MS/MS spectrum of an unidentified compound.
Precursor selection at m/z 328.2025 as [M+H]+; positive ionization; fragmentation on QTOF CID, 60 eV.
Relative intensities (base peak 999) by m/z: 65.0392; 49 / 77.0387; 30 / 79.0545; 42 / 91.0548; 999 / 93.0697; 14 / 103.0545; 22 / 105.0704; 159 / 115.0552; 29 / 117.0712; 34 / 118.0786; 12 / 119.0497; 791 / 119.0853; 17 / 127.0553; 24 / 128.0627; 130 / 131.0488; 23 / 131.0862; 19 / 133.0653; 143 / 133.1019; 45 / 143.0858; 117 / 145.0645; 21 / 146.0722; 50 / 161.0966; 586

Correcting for [M+H]+, the parent compound comes out at 328.2025 - 1.0073 = 327.1952 Da.
Elemental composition C19H25N3O2 (+1.7 ppm, RDBE 9), picked from 27 formulas within 10 ppm.
Fragment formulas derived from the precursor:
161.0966 C11H13O+, loss of C8H13N3O
143.0858 C11H11+, loss of C8H15N3O2
133.0653 C9H9O+, loss of C10H17N3O
128.0627 C10H8+, loss of C9H18N3O2
119.0497 C8H7O+, loss of C11H19N3O
105.0704 C8H9+, loss of C11H17N3O2
91.0548 C7H7+, loss of C12H19N3O2; benzyl/tropylium
Assign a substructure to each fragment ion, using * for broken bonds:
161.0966 *Cc1ccc2c(c1)CC(C)(C)O2
Annotation: Cn1ccnc1C1OCCC1NCc1ccc2c(c1)CC(C)(C)O2, C19H25N3O2
